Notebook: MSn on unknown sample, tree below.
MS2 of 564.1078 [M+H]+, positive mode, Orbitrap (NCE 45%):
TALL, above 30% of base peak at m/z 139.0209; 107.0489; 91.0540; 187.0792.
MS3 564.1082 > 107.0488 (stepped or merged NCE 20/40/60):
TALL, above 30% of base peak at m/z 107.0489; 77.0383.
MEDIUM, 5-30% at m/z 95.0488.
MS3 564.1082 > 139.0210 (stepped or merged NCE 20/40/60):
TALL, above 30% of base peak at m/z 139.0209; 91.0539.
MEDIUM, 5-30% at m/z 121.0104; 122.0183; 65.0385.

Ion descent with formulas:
C25H21F7NO4S+ -(C18H14F7NO3)-> C7H7OS+
Which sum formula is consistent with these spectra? C25H20F7NO4S. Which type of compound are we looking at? Biphenyls and derivatives. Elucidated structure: CCS(=O)(=O)c1ccc(CC(=O)Nc2ccc(-c3ccc(C(O)(C(F)(F)F)C(F)(F)F)cc3F)cc2)cc1.
